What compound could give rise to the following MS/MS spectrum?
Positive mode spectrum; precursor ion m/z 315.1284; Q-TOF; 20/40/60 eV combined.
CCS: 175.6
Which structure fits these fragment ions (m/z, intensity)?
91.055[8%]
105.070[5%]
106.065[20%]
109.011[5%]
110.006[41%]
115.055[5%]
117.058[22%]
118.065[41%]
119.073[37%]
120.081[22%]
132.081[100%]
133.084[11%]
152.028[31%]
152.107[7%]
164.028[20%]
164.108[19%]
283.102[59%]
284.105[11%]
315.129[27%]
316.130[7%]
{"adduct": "[M+H]+", "formula": "C16H18N4OS", "groups": "methoxy; aniline nitrogen; benzene ring; thiophene", "smiles": "COCCc1ccccc1NCc1nc(-c2cccs2)n[nH]1"}
